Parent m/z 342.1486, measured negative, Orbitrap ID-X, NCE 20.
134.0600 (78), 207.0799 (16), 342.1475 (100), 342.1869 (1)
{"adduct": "[M-H]-", "formula": "C23H21NO2", "precursor_ion": "C23H20NO2-", "fragments": "207.0799 C15H11O-; 134.0600 C8H8NO-", "rdbe": "14", "smiles": "CC(=O)c1cccc(NC(=O)c2ccccc2CCc2ccccc2)c1"}
